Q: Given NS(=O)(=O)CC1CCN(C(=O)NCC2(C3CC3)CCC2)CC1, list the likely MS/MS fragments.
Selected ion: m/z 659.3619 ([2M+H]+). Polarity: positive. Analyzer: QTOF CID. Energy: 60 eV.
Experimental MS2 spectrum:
{"mz": [81.0701,82.0656,98.0972,124.0764,162.0590,179.0861,188.0381,205.0648], "i": [5,12,2,17,5,11,18,100], "ion": ["C6H9+","C5H8N+","C6H12N+","C7H10NO+","C6H12NO2S+","","C7H10NO3S+",""]}
CCS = 248.9
